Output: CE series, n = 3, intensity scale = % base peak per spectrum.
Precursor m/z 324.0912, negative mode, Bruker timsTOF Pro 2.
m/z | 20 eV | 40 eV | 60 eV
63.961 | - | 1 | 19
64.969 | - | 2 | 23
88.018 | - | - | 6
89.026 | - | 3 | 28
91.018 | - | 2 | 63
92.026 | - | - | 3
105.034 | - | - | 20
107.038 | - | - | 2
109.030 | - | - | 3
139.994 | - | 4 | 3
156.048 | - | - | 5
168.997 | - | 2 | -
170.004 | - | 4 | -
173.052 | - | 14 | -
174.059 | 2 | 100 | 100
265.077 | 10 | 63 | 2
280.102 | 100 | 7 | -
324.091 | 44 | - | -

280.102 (C14H18NO3S-) is most intense at low collision energy but is overtaken by 174.059 (C7H12NO2S-) at high collision energy.
Ion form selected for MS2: [M-H]-. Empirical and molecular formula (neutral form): C15H19NO5S. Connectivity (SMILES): COc1cc(C(=O)O)ccc1S(=O)(=O)NC1CCCC2CC21.
